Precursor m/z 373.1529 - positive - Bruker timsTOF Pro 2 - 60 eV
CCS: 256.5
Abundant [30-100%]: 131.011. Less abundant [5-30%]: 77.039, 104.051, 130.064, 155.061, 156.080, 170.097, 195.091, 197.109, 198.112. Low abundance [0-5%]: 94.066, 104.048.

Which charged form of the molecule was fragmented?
[M+Na]+
Which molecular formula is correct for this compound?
C21H22N2O3
Which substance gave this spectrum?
2-[2-({1-phenyl-1H,4H,5H,6H-cyclopenta[c]pyrazol-3-yl}methoxy)phenoxy]ethan-1-ol
Output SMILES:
OCCOc1ccccc1OCc1nn(-c2ccccc2)c2c1CCC2
